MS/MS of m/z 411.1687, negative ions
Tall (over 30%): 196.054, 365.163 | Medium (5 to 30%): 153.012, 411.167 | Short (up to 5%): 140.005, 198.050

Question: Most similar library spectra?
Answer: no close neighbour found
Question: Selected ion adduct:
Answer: [M+HCOO]-
Question: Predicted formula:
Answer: C19H27ClN2O3
Question: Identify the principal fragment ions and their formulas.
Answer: 365.163 C19H26ClN2O3-, 196.054 C10H11ClNO-, 153.012 C8H6ClO-
Question: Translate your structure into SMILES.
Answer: CC1(C)CC(CNC(=O)N2CCOC(c3cccc(Cl)c3)C2)CCO1
Question: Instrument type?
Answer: Bruker timsTOF Pro 2
Question: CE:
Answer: 20 eV
Question: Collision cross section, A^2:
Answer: 203.2
